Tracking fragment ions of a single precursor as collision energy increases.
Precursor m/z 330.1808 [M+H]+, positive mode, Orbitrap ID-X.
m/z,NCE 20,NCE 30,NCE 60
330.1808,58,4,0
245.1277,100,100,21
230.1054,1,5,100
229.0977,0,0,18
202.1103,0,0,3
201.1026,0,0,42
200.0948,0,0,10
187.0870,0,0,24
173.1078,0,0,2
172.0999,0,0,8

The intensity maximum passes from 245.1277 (C14H17N2O2+) at low energy to 230.1054 (C13H14N2O2+) at high energy.
Question: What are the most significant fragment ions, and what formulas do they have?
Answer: 245.1277 C14H17N2O2+, 230.1054 C13H14N2O2+, 229.0977 C13H13N2O2+, 201.1026 C12H13N2O+, 200.0948 C12H12N2O+
Question: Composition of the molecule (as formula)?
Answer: C18H23N3O3
Question: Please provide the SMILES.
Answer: COc1cc(OC)c2nc(C)c3c(c2c1)CN(C(=O)NC(C)C)C3
Question: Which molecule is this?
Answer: N-isopropyl-6,8-dimethoxy-4-methyl-1,3-dihydro-2H-pyrrolo[3,4-c]quinoline-2-carboxamide
